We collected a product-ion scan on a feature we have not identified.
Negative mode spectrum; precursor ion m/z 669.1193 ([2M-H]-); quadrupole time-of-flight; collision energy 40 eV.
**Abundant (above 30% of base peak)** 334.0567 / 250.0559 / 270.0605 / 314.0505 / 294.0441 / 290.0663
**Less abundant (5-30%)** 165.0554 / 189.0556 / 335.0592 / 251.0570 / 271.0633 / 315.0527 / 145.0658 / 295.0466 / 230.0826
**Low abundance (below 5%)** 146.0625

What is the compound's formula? C13H15F2NO5S. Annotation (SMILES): COc1cc(S(=O)(=O)NC2(C)CC(F)(F)C2)ccc1C(=O)O.
